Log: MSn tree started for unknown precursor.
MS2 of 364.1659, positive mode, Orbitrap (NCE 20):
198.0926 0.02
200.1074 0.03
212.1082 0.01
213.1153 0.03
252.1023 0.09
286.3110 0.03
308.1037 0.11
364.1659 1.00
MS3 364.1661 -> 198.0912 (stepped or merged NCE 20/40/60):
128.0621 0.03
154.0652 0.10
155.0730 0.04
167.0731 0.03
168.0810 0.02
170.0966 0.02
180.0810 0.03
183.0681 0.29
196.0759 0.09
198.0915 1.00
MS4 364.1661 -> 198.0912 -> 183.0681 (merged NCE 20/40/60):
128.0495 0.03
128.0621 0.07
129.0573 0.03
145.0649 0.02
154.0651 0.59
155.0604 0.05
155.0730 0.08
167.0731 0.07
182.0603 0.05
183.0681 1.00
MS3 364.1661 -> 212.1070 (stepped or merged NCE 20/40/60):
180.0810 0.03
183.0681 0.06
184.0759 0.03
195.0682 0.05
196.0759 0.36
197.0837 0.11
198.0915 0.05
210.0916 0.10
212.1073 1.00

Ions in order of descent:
C21H22N3O3+ -(C8H10N2O2)-> C13H12NO+ -(CH3)-> C12H9NO+
C21H22N3O3+ -(C7H8N2O2)-> C14H14NO+
{"adduct": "[M+H]+", "formula": "C21H21N3O3", "np_class": "Alkaloids; Anthranilic acid alkaloids; Benzodiazepine alkaloids", "smiles": "CC1(C)C=CN2C(=O)C3=CCCN3C(=O)C2CC12Nc1ccccc1C2=O", "name": "Austamide"}
